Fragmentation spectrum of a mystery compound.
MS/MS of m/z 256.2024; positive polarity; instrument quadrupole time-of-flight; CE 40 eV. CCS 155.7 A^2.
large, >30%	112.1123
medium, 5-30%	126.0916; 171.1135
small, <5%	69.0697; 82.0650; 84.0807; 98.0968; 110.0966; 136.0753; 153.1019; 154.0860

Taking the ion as [M+H]+, the neutral mass is 256.2024 - 1.0073 = 255.1951 Da.
Which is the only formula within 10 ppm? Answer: C13H25N3O2 (+1.7 ppm, RDBE 3).
Proposed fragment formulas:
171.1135 C8H15N2O2+, loss of piperidine (C5H11N)
153.1019 C8H13N2O+, loss of C5H13NO
126.0916 C7H12NO+, loss of C6H14N2O
112.1123 C7H14N+, loss of C6H12N2O2
84.0807 C5H10N+, loss of C8H16N2O2; tetrahydropyridinium (piperidine type)
The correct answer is 3-hydroxy-1-[2-(piperidin-1-yl)ethyl]piperidine-3-carboxamide, C13H25N3O2, SMILES NC(=O)C1(O)CCCN(CCN2CCCCC2)C1.
